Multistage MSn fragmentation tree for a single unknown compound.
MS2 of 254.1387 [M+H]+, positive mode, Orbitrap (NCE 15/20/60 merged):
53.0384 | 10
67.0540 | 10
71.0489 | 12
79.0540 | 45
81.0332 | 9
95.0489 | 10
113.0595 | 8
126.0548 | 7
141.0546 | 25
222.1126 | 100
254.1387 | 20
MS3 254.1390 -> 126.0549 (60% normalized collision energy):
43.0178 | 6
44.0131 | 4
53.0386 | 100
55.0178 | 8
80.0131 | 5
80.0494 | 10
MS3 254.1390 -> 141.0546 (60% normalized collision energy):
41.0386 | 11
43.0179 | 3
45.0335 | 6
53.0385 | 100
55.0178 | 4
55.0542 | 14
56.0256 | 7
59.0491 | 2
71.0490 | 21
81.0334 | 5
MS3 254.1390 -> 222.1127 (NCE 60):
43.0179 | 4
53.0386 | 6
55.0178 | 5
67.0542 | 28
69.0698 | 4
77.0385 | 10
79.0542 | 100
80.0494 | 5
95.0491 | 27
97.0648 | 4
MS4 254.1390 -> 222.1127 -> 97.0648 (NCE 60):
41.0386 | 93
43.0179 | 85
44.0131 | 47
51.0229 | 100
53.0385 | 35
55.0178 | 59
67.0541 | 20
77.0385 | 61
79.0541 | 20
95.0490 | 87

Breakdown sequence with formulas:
C13H20NO4+ -(C7H12O2)-> C6H8NO2+
C13H20NO4+ -(C6H11NO)-> C7H9O3+
C13H20NO4+ -(CH4O)-> C12H16NO3+ -(C6H7NO2)-> C6H9O+
1. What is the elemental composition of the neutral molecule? C13H19NO4
2. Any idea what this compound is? methyl 2-({7-oxabicyclo[2.2.1]heptan-2-yl}carbamoyl)cyclobutane-1-carboxylate
3. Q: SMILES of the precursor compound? C1(C(=O)NC2CC3CCC2O3)CCC1C(=O)OC
